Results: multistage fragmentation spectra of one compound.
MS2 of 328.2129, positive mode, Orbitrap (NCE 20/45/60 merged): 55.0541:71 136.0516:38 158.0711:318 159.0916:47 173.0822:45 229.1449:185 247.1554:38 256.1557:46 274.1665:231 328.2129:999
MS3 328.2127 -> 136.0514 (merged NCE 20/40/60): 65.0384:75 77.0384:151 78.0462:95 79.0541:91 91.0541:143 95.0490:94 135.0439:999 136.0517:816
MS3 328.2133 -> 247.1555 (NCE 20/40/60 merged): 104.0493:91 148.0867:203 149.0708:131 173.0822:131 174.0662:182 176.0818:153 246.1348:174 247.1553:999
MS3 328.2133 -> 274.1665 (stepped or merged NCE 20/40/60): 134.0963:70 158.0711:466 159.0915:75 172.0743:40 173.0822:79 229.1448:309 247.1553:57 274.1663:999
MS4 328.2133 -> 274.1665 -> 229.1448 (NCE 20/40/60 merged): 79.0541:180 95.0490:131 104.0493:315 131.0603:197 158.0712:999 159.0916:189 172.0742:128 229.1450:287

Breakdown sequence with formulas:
C18H26N5O+ -(C4H6)-> C14H20N5O+ -(CH3NO)-> C13H17N4+
Q: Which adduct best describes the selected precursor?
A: [M+H]+
Q: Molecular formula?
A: C18H25N5O
Q: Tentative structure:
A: CCN(CC)c1nc(C(=O)NCC2CC2)nc2nc(C)cc(C)c12
Q: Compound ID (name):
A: N-(CYCLOPROPYLMETHYL)-4-(DIETHYLAMINO)-5,7-DIMETHYLPYRIDO[2,3-D]PYRIMIDINE-2-CARBOXAMIDE
